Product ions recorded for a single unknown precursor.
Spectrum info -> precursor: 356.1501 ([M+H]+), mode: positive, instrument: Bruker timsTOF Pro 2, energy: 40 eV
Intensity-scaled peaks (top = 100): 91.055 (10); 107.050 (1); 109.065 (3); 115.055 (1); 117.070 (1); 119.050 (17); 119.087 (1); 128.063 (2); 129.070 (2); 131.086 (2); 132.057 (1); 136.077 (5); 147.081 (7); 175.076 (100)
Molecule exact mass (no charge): 355.1420. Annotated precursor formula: C20H22NO5+. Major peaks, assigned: 175.076 C11H11O2+; 147.081 C10H11O+; 136.077 C8H10NO+; 119.050 C8H7O+; 91.055 C7H7+. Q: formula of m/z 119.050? C8H7O+. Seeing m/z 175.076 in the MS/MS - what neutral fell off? C9H11NO3. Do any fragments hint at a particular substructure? 91.055 = benzyl/tropylium. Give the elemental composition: C20H21NO5. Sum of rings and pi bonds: 11. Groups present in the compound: carboxylic acid; amide; methoxy; benzene ring. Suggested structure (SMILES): COc1cccc(C(NC(=O)c2cccc(C3CCOC3)c2)C(=O)O)c1. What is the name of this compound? (2S)-2-(3-methoxyphenyl)-2-{[3-(oxolan-3-yl)phenyl]formamido}acetic acid.
